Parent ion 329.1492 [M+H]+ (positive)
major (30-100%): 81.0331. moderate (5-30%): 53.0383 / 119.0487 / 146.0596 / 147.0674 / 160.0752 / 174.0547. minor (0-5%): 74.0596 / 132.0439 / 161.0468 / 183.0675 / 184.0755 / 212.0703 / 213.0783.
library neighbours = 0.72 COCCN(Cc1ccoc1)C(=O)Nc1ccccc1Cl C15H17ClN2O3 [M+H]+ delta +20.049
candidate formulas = C16H22F2N2OS (-0.5 ppm), C10H24N4O6S (+0.8 ppm), C18H20N2O4 (-1.2 ppm), C11H17F5N6 (-4.8 ppm); 26 CHNOPSFCl formulas within 5 ppm
formula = C18H20N2O4
precursor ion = C18H21N2O4+
fragments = 174.0547 C10H8NO2+; 147.0674 C9H9NO+; 146.0596 C9H8NO+; 81.0331 C5H5O+; 53.0383 C4H5+
groups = amide, methoxy, benzene ring, indole, furan
smiles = COCCN(Cc1ccoc1)C(=O)c1cc2ccc(OC)cc2[nH]1
instrument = Orbitrap ID-X
collision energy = 60% (normalized)
